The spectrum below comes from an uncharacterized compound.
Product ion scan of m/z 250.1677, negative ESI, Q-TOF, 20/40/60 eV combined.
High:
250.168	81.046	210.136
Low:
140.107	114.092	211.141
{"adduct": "[M-H]-", "formula": "C12H21N5O", "smiles": "CCC(CC)C(=O)NC(C)c1nnnn1C1CC1"}
